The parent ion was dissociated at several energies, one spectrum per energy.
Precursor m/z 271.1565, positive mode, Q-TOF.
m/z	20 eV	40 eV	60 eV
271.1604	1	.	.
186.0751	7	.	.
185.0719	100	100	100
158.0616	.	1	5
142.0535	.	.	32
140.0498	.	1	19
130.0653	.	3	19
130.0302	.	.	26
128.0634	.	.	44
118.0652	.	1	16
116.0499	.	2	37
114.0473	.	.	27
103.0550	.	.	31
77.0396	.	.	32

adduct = [M+H]+
formula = C15H18N4O
smiles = Cn1ncc(C(=O)N2CCNCC2)c1-c1ccccc1
name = 1-(1-methyl-5-phenyl-1H-pyrazole-4-carbonyl)piperazine
